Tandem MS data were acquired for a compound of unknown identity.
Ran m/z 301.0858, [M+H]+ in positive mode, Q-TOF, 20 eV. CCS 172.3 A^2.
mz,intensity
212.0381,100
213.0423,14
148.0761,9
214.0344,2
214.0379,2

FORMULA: C12H16N2O5S
GROUPS: carboxylic acid, amide, sulfonamide, benzene ring
SMILES: CC(NC(=O)c1ccc(S(=O)(=O)N(C)C)cc1)C(=O)O
